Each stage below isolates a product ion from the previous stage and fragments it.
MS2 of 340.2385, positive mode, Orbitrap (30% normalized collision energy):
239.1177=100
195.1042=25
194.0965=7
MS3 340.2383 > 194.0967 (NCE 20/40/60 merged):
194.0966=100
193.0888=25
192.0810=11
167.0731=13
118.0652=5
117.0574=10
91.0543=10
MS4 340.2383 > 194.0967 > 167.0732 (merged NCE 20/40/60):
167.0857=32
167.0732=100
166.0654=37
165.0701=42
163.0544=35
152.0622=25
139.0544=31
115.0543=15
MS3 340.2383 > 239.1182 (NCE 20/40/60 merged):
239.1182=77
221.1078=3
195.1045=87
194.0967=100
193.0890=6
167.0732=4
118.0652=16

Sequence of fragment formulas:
C21H30N3O+ -(C7H18N2O)-> C14H12N+ -(C2H3)-> C12H9N+
C21H30N3O+ -(C6H15N)-> C15H15N2O+
Adduct	[M+H]+
Formula	C21H29N3O
Class	Pheniramines
Smiles	CC(C)N(CCC(C(N)=O)(c1ccccc1)c1ccccn1)C(C)C
Name	disopyramide
